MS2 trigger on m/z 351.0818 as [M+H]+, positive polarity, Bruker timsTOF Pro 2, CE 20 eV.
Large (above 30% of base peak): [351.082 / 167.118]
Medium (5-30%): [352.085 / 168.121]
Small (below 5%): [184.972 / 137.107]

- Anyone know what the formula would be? C15H19BrN4O
- Annotated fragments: 167.118 C9H15N2O+
- Compound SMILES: CCn1ccnc1C1OCCC1CNc1cncc(Br)c1
- What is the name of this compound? 5-bromo-N-{[(2R,3S)-2-(1-ethyl-1H-imidazol-2-yl)oxolan-3-yl]methyl}pyridin-3-amine
